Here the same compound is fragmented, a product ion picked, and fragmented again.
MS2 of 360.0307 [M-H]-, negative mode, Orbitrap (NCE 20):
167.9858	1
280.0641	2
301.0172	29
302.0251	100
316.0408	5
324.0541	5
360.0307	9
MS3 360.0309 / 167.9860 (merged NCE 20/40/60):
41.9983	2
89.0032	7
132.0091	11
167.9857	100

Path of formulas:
C14H15ClNO6S-, minus C7H12O4S gives C7H3ClNO2-
1. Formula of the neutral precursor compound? C14H16ClNO6S
2. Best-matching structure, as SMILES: O=C(O)COc1ccc(NC(=O)CC2CCS(=O)(=O)C2)cc1Cl
